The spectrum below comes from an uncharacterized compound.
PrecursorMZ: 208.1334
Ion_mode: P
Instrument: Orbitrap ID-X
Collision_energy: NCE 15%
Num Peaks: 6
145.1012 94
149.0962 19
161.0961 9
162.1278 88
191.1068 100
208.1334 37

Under [M+H]+, neutral M equals 208.1334 - 1.0073 = 207.1261 Da.
5 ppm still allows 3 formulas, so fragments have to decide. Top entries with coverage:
C12H17NO2 +0.9 ppm, 100%
C5H17N7S -2.4 ppm, 0%
C9H18FNO3 -4.6 ppm, 0%
m/z 145.1012 fits C11H13+ from C12H17NO2 but has no sub-formula in C5H17N7S.
The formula C12H17NO2 best accounts for the observed fragments, at +0.9 ppm and RDBE 5.
The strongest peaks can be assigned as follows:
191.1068 C12H15O2+, loss of ammonia (H3N)
162.1278 C11H16N+, loss of formic acid (or H2O + CO) (CH2O2)
161.0961 C11H13O+, loss of CH5NO
149.0962 C10H13O+, loss of C2H5NO
145.1012 C11H13+, loss of CH5NO2
Fragment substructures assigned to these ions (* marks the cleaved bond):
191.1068 *C(Cc1c(C)cc(C)cc1C)C(=O)O
162.1278 *C(N)Cc1c(C)cc(C)cc1C
145.1012 *C(*)Cc1c(C)cc(C)cc1C
Which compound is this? 2-Amino-3-(2,4,6-trimethylphenyl)propanoic acid, C12H17NO2, SMILES c1c(C)cc(C)c(CC(N)C(=O)O)c1C.
What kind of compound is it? Organic acids and derivatives / Carboxylic acids and derivatives
Where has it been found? Mus musculus
